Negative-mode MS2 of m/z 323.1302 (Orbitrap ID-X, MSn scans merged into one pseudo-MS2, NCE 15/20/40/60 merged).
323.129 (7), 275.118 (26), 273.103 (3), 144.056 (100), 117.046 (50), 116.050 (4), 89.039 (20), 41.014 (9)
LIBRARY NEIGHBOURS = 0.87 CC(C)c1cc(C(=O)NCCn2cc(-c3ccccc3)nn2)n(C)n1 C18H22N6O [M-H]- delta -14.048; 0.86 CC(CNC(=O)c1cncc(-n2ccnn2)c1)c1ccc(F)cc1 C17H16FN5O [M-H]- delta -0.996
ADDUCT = [M-H]-
FORMULA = C18H17FN4O
FRAGMENTS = 144.056 C8H6N3-, 116.050 C8H6N-, 89.039 C7H5-
SMILES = Cc1cccc(C(=O)NCCn2cc(-c3ccccc3)nn2)c1F
